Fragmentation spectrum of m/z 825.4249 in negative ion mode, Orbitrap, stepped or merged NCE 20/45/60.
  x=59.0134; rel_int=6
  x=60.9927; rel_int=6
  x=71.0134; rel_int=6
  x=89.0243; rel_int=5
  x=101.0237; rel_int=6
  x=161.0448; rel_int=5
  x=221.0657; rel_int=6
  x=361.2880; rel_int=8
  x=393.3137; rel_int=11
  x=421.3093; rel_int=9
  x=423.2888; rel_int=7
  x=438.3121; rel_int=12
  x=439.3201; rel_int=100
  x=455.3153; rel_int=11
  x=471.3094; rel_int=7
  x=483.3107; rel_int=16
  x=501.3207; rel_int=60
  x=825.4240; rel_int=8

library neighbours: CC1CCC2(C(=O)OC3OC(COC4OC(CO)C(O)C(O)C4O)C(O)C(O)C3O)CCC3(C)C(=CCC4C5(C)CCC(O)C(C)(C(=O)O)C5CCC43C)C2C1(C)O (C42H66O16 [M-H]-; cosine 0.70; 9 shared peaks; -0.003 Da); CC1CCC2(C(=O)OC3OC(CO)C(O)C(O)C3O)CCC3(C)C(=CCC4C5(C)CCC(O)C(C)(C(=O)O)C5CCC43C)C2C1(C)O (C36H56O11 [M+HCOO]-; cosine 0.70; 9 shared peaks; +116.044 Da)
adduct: [M-H]-
neutral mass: 826.4351
formula: C42H66O16
fragments: 501.3207 C30H45O6-, 483.3107 C30H43O5-, 439.3201 C29H43O3-
class: Triterpenoids
smiles: CC1(C)CCC2(C(=O)OC3OC(COC4OC(CO)C(O)C(O)C4O)C(O)C(O)C3O)CCC3(C)C(=CCC4C5(C)CCC(O)C(C)(C(=O)O)C5CCC43C)C2C1O
name: 6-O-Hexopyranosyl-1-O-(3,19,23-trihydroxy-23,28-dioxoolean-12-en-28-yl)hexopyranose
